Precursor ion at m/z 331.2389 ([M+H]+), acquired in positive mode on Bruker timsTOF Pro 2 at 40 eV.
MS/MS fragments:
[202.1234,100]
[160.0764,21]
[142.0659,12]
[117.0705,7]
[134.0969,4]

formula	C20H30N2O2
groups	amide; secondary amine; benzene ring
smiles	CC1CC(NCCCC(=O)N2CCc3ccccc3C2)CC(C)O1
